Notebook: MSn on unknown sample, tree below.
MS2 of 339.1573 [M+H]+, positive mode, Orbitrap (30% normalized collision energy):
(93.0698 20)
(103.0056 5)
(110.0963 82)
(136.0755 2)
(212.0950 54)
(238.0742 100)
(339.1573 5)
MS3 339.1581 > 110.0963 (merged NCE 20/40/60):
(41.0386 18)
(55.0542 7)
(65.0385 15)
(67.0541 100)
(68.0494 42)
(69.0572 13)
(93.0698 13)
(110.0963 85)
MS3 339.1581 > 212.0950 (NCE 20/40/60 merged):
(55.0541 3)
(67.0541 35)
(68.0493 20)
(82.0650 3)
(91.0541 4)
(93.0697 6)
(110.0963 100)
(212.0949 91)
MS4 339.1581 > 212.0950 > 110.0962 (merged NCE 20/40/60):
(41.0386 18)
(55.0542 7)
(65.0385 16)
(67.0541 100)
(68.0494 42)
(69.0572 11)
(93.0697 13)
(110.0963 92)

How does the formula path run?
C16H24ClN4O2+ -(C9H12ClN3O2)-> C7H12N+
C16H24ClN4O2+ -(C6H9NO2)-> C10H15ClN3+ -(C3H3ClN2)-> C7H12N+
{"formula": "C16H23ClN4O2", "smiles": "O=C(NC1CCOCC1)N1C2CCC1CC(n1cc(Cl)cn1)C2"}
